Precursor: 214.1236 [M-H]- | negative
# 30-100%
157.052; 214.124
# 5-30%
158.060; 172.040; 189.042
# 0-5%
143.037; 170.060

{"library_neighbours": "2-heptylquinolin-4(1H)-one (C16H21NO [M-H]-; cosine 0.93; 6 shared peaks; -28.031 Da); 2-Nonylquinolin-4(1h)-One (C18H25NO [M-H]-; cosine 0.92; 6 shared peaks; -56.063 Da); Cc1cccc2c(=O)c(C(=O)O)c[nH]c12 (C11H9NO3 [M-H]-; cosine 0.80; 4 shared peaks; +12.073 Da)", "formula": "C14H17NO", "fragments": "170.060 C11H8NO-; 158.060 C10H8NO-; 157.052 C10H7NO-; 143.037 C9H5NO-", "name": "2-Pentyl-1H-quinolin-4-one", "smiles": "CCCCCc1cc(=O)c2ccccc2[nH]1", "instrument": "Orbitrap ID-X", "collision_energy": "merged NCE 20/60"}
